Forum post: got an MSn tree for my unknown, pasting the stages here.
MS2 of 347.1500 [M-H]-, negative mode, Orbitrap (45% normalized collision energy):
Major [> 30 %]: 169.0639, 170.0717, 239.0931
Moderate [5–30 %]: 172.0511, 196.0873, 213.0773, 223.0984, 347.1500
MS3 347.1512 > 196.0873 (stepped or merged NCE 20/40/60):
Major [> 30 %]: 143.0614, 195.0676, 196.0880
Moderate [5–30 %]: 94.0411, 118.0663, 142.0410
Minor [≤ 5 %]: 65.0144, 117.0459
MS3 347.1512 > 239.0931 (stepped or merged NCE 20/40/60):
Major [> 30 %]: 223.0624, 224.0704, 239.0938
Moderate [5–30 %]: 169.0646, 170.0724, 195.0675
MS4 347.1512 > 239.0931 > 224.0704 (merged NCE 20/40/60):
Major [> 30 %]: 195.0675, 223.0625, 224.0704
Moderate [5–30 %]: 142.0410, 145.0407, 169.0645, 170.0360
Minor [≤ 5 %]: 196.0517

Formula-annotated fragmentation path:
C20H19N4O2- -(C7H8O)-> C13H11N4O- -(CH3)-> C12H8N4O-
formula: C20H20N4O2
smiles: CC(NC(=O)c1ccc(Nc2ncccn2)cc1)C(O)c1ccccc1
